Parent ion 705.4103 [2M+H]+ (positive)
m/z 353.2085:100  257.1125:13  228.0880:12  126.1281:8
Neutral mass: 352.1998. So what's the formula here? C18H28N2O5. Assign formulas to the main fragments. 353.2085 C18H29N2O5+; 257.1125 C11H17N2O5+; 228.0880 C10H14NO5+. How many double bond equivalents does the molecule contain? 6. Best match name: 2-{4-[1-(4-methylcyclohexyl)-5-oxopyrrolidine-3-carbonyl]morpholin-2-yl}acetic acid. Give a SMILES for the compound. CC1CCC(N2CC(C(=O)N3CCOC(CC(=O)O)C3)CC2=O)CC1. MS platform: Bruker timsTOF Pro 2. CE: 40 eV. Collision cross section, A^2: 267.0.
